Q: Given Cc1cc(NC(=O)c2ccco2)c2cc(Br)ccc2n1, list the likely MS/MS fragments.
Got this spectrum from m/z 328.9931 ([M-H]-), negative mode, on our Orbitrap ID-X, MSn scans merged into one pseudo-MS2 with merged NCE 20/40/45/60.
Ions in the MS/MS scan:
30-100%: 78.919 260.967 328.993
5-30%: 41.998 67.018 181.041
0-5%: 182.049
